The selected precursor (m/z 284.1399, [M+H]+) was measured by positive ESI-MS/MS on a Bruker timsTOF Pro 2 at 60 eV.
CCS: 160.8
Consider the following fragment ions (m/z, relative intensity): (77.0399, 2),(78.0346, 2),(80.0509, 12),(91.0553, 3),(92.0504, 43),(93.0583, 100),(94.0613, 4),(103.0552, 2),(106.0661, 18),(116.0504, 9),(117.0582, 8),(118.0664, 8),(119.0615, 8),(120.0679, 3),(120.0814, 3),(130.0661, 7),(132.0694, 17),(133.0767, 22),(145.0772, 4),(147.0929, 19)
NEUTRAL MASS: 283.1321
PRECURSOR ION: C16H18N3O2+
FRAGMENTS: 147.0929 C9H11N2+; 133.0767 C8H9N2+; 106.0661 C7H8N+; 93.0583 C6H7N+; 92.0504 C6H6N+
FORMULA: C16H17N3O2
RDBE: 10
GROUPS: aniline nitrogen; carbamate; benzene ring; pyridine
SMILES: Cc1ccc(NCc2cccnc2)cc1N1CCOC1=O
